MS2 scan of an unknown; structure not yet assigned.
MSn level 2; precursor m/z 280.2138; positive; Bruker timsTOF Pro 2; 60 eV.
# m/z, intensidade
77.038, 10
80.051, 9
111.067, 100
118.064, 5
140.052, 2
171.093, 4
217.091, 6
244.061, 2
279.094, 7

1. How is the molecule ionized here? [M+H]+
2. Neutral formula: C14H25N5O
3. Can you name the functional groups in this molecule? amide
4. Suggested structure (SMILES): CCCC(CCC)C(=O)NC(C)c1nnnn1C1CC1
